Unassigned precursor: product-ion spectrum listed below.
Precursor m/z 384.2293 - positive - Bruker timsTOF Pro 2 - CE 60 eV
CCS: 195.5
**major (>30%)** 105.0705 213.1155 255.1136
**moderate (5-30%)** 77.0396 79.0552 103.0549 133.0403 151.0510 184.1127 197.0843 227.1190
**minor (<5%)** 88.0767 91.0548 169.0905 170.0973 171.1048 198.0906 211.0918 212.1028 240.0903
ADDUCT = [M+H]+
FORMULA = C22H29N3O3
SMILES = Cc1cccc(Oc2cc(CNC(=O)N3CCC(C)OC(C)C3)ccn2)c1C
